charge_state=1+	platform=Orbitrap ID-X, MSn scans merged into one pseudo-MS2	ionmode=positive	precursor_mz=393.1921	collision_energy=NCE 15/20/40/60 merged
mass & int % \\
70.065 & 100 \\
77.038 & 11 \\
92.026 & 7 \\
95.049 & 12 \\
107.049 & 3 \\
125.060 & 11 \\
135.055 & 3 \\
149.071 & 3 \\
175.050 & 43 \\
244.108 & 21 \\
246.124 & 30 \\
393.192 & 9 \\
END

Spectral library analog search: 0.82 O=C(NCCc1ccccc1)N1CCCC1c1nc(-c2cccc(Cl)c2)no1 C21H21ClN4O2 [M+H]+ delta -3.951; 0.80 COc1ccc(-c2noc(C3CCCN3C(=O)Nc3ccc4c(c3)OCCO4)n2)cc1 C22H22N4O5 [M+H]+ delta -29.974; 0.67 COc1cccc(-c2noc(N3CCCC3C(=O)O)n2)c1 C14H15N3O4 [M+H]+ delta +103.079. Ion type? [M+H]+. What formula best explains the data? C22H24N4O3. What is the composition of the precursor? C22H25N4O3+. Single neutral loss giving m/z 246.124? C9H9NO. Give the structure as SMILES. C1CCC(c2nc(-c3cccc(OC)c3)no2)N1C(=O)Nc1cc(C)cc(C)c1.
